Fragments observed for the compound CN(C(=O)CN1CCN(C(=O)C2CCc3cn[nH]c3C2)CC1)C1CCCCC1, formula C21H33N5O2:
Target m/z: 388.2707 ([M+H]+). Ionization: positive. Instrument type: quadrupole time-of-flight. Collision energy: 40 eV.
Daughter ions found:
+++ over 30%	99.092 [C5H11N2+] 121.077 [C7H9N2+] 247.156 [C13H19N4O+]
++ 5 to 30%	101.108 [C5H13N2+] 119.061 [C7H7N2+] 192.114 [C10H14N3O+] 240.208 [C13H26N3O+]
+ up to 5%	127.087 [C6H11N2O+] 218.129 [C12H16N3O+]
